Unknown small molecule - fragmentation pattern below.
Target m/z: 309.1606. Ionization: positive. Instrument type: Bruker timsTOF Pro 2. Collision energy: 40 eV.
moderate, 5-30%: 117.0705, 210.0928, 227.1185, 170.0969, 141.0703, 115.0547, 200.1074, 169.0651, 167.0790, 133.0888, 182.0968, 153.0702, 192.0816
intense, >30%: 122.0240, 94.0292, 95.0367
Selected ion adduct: [M+H]+
Which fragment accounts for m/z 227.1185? C14H15N2O+
The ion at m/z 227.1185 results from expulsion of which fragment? C5H6O
What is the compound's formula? C19H20N2O2
Structure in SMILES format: O=C(NCC1Cc2ccccc21)c1ccnc(OC2CCC2)c1
Proper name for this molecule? N-({bicyclo[4.2.0]octa-1,3,5-trien-7-yl}methyl)-2-cyclobutoxypyridine-4-carboxamide
